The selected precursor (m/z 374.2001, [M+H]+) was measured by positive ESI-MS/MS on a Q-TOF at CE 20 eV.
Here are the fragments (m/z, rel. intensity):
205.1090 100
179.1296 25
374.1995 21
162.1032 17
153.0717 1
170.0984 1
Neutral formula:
C19H24FN5O2
Resolved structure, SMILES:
COc1ccc(CCNC(=O)NC2CCCN(c3ncccn3)C2)cc1F
Compound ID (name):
3-[2-(3-fluoro-4-methoxyphenyl)ethyl]-1-[1-(pyrimidin-2-yl)piperidin-3-yl]urea
